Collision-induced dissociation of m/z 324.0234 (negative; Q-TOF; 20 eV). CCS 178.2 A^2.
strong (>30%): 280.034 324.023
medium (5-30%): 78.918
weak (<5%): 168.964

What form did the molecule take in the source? [M-H]-
Neutral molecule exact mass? 325.0314
Write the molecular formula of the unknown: C14H16BrNO3
Neutral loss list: CO2 (carbon dioxide) to 280.034
Proposed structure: Cc1ccc(Br)cc1C(=O)N1CCCC(C(=O)O)C1
